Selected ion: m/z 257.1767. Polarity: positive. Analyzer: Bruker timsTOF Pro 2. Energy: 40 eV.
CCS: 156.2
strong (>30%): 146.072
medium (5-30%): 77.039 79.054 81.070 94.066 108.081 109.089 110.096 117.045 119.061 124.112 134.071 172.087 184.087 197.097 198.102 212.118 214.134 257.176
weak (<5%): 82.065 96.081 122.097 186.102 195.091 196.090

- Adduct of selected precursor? [M+H]+
- Best-fit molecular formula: C15H20N4
- Functional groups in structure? tertiary amine; nitrile; pyridine; piperidine; pyrrolidine
- Structure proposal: Cc1ccnc(N2CC3CCN(C)CC3C2)c1C#N
